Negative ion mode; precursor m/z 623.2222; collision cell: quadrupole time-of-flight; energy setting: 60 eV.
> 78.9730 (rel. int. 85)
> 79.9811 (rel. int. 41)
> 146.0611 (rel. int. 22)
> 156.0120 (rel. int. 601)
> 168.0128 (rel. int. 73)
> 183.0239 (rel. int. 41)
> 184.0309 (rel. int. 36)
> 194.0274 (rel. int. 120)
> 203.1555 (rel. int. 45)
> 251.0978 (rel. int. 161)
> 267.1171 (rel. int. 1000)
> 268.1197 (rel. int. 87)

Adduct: [2M-H]-
Neutral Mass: 312.1144
Formula: C14H20N2O4S
Groups: carboxylic acid; aniline nitrogen; sulfonamide; benzene ring; long alkyl chain
Smiles: NS(=O)(=O)c1ccc(N2CCCCCCC2)c(C(=O)O)c1
